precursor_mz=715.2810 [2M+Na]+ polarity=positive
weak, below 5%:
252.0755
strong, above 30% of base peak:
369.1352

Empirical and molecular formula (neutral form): C17H22N4O2S. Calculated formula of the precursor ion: C34H44N8NaO4S2+. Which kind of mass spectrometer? Bruker timsTOF Pro 2. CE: 40 eV. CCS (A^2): 253.8.
